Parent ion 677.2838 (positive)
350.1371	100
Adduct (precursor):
[2M+Na]+
Determine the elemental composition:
C19H21NO4
What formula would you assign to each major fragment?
350.1371 C19H21NNaO4+
Instrument:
Bruker timsTOF Pro 2
CE:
40 eV
CCS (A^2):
269.6
